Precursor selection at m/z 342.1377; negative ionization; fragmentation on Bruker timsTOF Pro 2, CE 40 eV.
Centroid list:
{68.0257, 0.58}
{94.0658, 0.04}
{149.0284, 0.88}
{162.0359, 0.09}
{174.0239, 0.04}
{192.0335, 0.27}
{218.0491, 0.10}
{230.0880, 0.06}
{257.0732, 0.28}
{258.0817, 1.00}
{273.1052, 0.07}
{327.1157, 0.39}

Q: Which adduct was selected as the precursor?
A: [M-H]-
Q: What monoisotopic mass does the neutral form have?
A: 343.1445
Q: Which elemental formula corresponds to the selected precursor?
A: C17H17FN5O2-
Q: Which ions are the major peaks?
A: 327.1157 C16H14FN5O2-, 258.0817 C12H9FN5O-, 257.0732 C14H10FN2O2-, 162.0359 C9H5FNO-, 68.0257 C2H2N3-
Q: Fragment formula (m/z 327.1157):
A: C16H14FN5O2-
Q: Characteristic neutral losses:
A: CH3 (a methyl radical) to 327.1157
Q: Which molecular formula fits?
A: C17H18FN5O2
Q: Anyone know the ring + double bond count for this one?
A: 11
Q: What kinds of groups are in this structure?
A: amide; methoxy; benzene ring; indole; pyrrolidine; aryl fluoride
Q: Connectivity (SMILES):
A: COc1ccc(F)c2[nH]c(C(=O)N3CCCC3Cn3ccnn3)cc12
